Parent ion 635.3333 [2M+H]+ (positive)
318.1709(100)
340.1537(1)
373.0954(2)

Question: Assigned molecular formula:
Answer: C18H23NO4
Question: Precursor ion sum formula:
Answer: C36H47N2O8+
Question: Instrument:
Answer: Bruker timsTOF Pro 2
Question: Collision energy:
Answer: 20 eV
Question: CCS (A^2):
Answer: 249.2
